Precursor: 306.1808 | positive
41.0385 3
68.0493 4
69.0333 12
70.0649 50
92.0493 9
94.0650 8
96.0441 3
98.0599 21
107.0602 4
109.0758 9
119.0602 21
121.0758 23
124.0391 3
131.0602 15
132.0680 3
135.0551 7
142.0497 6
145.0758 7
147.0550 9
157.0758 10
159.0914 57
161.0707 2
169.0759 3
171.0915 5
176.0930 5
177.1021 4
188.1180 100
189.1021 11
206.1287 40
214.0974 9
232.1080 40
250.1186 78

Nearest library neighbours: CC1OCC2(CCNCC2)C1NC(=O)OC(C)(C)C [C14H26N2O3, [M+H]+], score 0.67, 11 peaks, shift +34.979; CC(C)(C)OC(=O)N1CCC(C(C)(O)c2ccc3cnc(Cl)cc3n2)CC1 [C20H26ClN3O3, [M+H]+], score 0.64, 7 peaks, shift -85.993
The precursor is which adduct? [M+H]+
Possible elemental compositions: C16H23N3O3 (-1.4 ppm), C11H24ClN7O (+1.4 ppm), C10H24N7O2P (+2.0 ppm), C9H23N9OS (-3.6 ppm), C16H26ClF2N (+4.4 ppm); 8 CHNOPSFCl formulas within 5 ppm
Provide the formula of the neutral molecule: C16H23N3O3
Note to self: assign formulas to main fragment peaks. 250.1186 C12H16N3O3+; 188.1180 C11H14N3+; 159.0914 C10H11N2+
From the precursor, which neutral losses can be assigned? C4H8 (butene) to 250.1186
Telltale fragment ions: 70.0649 = pyrrolinium (proline/pyrrolidine immonium)
Top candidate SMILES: CC(C)(C)OC(=O)N1CCC(C(=O)Nc2ccccc2N)C1
Instrument: Orbitrap ID-X, MSn scans merged into one pseudo-MS2
Which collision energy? merged NCE 15/20/40/60
